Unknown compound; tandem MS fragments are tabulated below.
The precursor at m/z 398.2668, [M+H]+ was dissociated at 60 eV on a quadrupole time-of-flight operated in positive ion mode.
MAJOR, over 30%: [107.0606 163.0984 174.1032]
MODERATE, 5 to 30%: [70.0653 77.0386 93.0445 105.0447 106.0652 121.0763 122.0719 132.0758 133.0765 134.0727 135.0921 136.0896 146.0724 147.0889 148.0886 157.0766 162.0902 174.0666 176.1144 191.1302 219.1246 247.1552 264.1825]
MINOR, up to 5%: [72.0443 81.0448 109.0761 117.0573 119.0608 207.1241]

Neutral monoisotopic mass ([M+H]+): 398.2668 - 1.0073 = 397.2595 Da
Note: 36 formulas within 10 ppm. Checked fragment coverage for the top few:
C21H31N7O +1.3 ppm, 94%
C18H32FN7O2 -1.6 ppm, 93%
C19H36N5O2P -2.9 ppm, 92%
In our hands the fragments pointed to C21H31N7O: +1.3 ppm, RDBE 10.
The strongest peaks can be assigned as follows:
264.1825 C13H22N5O+, loss of C8H10N2
219.1246 C11H15N4O+, loss of C10H17N3
191.1302 C10H15N4+, loss of C11H17N3O
174.1032 C10H12N3+, loss of C11H20N4O
163.0984 C8H11N4+, loss of C13H21N3O
135.0921 C8H11N2+, loss of C13H21N5O
107.0606 C6H7N2+, loss of C15H25N5O
Interpreted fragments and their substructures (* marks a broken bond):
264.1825 *NC1CCN(c2nc(C(=O)N(C)C)nc(C)c2C)C1
191.1302 *NC1CCN(c2nc(*)nc(C)c2C)C1
174.1032 *c1nc(C)c(C)c(N2CCC(*)C2)n1
163.0984 *c1cc(CNC2CCN(*)C2)n[nH]1
This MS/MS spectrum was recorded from CN(C)C(=O)c1nc(C)c(C)c(N2CCC(NCc3cc(C4CCC4)[nH]n3)C2)n1, which has the formula C21H31N7O.
